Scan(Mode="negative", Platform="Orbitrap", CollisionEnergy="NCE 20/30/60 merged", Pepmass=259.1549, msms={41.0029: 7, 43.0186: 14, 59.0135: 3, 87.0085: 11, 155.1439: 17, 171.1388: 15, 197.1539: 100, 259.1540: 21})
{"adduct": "[M-H]-", "neutral_mass": "260.1624", "precursor_ion": "C13H23O5-", "fragments": "197.1539 C12H21O2-; 171.1388 C10H19O2-; 155.1439 C10H19O-", "diagnostic_ions": "59.0135 = acetate or sugar cross-ring ion", "formula": "C13H24O5", "rdbe": "2", "name": "3-hydroxy-2-octylpentanedioic acid", "smiles": "CCCCCCCCC(C(=O)O)C(O)CC(=O)O"}
